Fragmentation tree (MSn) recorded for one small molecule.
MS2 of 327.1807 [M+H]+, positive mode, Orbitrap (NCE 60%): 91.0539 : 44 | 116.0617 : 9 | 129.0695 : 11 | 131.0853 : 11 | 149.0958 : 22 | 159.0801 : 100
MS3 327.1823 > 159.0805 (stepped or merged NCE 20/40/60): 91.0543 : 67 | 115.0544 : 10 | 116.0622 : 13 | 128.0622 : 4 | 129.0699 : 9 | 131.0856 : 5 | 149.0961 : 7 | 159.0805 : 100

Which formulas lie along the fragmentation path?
C18H23N4O2+ -(C7H12N4O)-> C11H11O+
Formula: C18H22N4O2
Smiles: n1c(C2CCCCN2C(=O)c2ccc3c(c2)CCCC3)[nH][nH]c1=O
